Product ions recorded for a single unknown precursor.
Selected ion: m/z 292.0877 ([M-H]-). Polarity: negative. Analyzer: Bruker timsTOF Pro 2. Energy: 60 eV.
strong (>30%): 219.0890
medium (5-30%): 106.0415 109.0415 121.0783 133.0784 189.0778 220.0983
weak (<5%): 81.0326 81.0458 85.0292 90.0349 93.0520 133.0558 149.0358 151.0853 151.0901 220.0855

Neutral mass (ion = [M-H]-): 292.0877 + 1.0073 = 293.0950 Da.
formula_candidates=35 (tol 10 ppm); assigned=C12H15N5O2S; error=+1.1 ppm; rdbe=8
Peak-by-peak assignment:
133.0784 C8H9N2-, loss of C4H5N3O2S
121.0783 C7H9N2-, loss of C5H5N3O2S
109.0415 C5H5N2O-, loss of C7H9N3OS
85.0292 C4H5O2-, loss of C8H9N5S
81.0458 C4H5N2-, loss of C8H9N3O2S
Best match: (2S,3S)-N-(5-methyl-1,3,4-thiadiazol-2-yl)-2-(1-methyl-1H-pyrazol-4-yl)oxolane-3-carboxamide (C12H15N5O2S), SMILES n1(C)cc(C2OCCC2C(=O)Nc2nnc(C)s2)cn1
